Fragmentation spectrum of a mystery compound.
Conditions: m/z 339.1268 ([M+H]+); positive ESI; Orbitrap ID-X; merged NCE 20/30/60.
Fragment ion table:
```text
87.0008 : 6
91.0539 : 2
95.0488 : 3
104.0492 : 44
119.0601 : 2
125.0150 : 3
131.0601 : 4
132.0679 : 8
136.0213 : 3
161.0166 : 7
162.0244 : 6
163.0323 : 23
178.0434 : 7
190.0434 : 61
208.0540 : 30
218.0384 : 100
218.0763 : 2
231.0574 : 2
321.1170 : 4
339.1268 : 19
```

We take [M+H]+, so the intact neutral weighs 339.1268 - 1.0073 = 338.1195 Da.
Taking C18H18N4OS from the 33 candidates at 5 ppm (-1.8 ppm error, RDBE 12).
Fragment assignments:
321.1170 C18H17N4S+, loss of water (H2O)
218.0384 C10H8N3OS+, loss of C8H11N
190.0434 C9H8N3S+, loss of C9H11NO
178.0434 C8H8N3S+, loss of C10H11NO
161.0166 C8H5N2S+, loss of C10H14N2O
136.0213 C7H6NS+, loss of C11H13N3O
104.0492 C7H6N+, loss of C11H13N3OS
Bond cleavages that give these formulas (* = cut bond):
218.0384 *C(=O)CSc1ncnn1-c1ccccc1
190.0434 *CSc1ncnn1-c1ccccc1
178.0434 *Sc1ncnn1-c1ccccc1
104.0492 *Cc1cccc(N*)c1
Assigned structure CCc1cccc(NC(=O)CSc2ncnn2-c2ccccc2)c1; molecular formula C18H18N4OS.
